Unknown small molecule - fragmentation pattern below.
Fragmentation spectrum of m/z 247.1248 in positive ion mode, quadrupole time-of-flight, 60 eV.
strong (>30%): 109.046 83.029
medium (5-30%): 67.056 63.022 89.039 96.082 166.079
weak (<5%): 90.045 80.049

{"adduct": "[M+H]+", "neutral_mass": "246.1168", "precursor_ion": "C14H16FN2O+", "diagnostic_ions": "109.046 = fluorobenzyl", "formula": "C14H15FN2O", "groups": "amide, nitrile, benzene ring, aryl fluoride", "smiles": "N#CC1(C(=O)NCc2ccc(F)cc2)CCCC1", "name": "1-cyano-N-[(4-fluorophenyl)methyl]cyclopentane-1-carboxamide"}
